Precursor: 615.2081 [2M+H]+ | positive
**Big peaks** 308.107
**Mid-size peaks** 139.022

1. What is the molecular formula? C14H17N3O3S
2. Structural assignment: Cc1noc(C2CC(O)CN2C(=O)c2cc(C)sc2C)n1
3. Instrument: Bruker timsTOF Pro 2
4. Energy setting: 20 eV
5. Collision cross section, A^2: 235.2
